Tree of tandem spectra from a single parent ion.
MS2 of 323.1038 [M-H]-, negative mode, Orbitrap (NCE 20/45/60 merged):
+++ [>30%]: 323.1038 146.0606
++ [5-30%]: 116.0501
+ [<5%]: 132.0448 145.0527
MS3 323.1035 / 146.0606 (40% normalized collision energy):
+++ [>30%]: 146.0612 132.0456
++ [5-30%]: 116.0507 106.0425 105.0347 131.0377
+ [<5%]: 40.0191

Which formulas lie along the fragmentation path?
C18H15N2O4-, minus C9H7NO3 gives C9H8NO-
- So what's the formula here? C18H16N2O4
- Connectivity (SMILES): COC(=O)c1cccc(NC(=O)Cc2noc3ccc(C)cc23)c1
- Putative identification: methyl 3-{[(5-methyl-1,2-benzisoxazol-3-yl)acetyl]amino}benzoate
